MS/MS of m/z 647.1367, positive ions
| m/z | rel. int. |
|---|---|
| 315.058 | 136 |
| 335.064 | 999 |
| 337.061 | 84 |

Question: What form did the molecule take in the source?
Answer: [2M+Na]+
Question: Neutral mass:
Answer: 312.0744
Question: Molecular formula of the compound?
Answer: C14H14F2N2O2S
Question: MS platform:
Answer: Bruker timsTOF Pro 2
Question: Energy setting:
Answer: 40 eV
Question: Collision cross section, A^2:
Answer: 248.1
